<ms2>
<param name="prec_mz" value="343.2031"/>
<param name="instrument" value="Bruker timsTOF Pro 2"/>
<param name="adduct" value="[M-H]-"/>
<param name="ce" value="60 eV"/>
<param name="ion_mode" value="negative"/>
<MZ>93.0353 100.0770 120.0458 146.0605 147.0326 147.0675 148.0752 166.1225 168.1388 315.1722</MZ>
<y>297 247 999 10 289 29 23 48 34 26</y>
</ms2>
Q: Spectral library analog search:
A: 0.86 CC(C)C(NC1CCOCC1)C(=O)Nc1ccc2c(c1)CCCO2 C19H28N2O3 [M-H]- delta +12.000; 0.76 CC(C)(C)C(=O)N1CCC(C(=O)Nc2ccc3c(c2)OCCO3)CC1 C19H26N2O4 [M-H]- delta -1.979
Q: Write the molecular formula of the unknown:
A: C20H28N2O3
Q: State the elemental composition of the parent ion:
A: C20H27N2O3-
Q: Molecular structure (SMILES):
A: CC(C)(C)C(=O)N1CCC(C(=O)Nc2ccc3c(c2)CCCO3)CC1
